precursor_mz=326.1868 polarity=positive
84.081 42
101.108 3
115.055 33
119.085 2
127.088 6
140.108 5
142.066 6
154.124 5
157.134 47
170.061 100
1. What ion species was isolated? [M+H]+
2. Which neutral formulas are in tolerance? C19H23N3O2 (+1.5 ppm), C14H24ClN7 (+4.2 ppm), C14H29FNO4P (-7.1 ppm); 27 CHNOPSFCl formulas within 10 ppm
3. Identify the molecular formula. C19H23N3O2
4. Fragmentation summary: 170.061 C11H8NO+; 157.134 C8H17N2O+; 142.066 C10H8N+; 140.108 C8H14NO+; 127.088 C6H11N2O+; 84.081 C5H10N+
5. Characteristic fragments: 84.081 = tetrahydropyridinium (piperidine type)
6. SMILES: C1CC(NC(=O)CC)CCN1C(=O)c1ccc(-c2ccccc2)[nH]1
7. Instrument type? Bruker timsTOF Pro 2
8. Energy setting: 40 eV
9. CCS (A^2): 182.8
